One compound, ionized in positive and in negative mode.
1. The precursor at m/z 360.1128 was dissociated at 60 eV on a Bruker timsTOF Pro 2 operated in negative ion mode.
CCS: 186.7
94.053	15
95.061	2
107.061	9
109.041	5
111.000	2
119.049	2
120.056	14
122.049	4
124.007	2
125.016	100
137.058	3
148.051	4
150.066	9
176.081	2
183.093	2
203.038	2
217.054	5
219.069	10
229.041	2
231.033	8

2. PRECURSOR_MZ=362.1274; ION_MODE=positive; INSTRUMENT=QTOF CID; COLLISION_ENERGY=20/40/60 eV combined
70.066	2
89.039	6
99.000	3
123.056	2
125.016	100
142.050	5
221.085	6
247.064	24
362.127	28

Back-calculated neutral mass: 361.1201 from 360.1128 as [M-H]-; 361.1201 from 362.1274 as [M+H]+.
FORMULA: C18H20ClN3O3
FRAGMENTS: from the [M-H]- precursor, 219.069 C12H12ClN2-; 125.016 C7H6Cl-; 120.056 C6H6N3-; 107.061 C6H7N2-; 94.053 C5H6N2-
SMILES: Cc1nn(Cc2ccc(Cl)cc2)c(C)c1C(=O)N1CCC(C(=O)O)C1
